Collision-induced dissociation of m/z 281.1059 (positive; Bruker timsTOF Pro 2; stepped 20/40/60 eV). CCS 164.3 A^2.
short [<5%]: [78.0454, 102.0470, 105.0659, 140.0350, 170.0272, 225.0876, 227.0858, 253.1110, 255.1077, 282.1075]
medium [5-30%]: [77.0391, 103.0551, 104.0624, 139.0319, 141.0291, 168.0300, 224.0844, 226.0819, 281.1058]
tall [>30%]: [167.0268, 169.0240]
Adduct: [M+H]+
Formula: C14H17ClN2O2
Smiles: C(=O)(c1cc(C)c(C)cc1Cl)N1CC(=O)NC(C)C1
